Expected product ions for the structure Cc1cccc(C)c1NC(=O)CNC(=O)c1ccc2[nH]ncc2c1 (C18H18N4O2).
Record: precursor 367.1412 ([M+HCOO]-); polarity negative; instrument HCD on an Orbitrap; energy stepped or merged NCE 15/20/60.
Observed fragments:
|| ProductMz || rel_int || Ion ||
|| 321.1357 || 100 || C18H17N4O2- ||
|| 117.0454 || 22 || C7H5N2- ||
|| 177.1028 || 16 || C10H13N2O- ||
|| 120.0815 || 14 || C8H10N- ||
|| 159.0923 || 10 || C10H11N2- ||
|| 156.0563 || 9 || C9H6N3- ||
|| 142.0407 || 6 || C8H4N3- ||
|| 172.0512 || 6 || C9H6N3O- ||
|| 74.0243 || 3 ||  ||
|| 41.9981 || 2 || CNO- ||
|| 200.0461 || 2 || C10H6N3O2- ||
